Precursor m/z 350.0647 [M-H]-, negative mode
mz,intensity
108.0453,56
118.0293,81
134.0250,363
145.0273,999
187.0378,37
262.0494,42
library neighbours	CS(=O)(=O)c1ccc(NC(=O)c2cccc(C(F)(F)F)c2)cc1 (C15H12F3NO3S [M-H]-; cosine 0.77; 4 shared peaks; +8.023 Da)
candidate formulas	C12H18NO9P (+0.2 ppm), C17H12F3NO4 (+0.4 ppm), C12H21ClF3NOS2 (+4.2 ppm), C7H14Cl2F3N9 (+5.3 ppm); 109 CHNOPSFCl formulas within 10 ppm
formula	C17H12F3NO4
fragments	145.0273 C7H4F3-, 134.0250 C7H4NO2-, 118.0293 C7H4NO-
smiles	O=C(O)C1CN(C(=O)c2cccc(C(F)(F)F)c2)c2ccccc2O1
instrument	Bruker timsTOF Pro 2
collision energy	60 eV
ccs	174.4
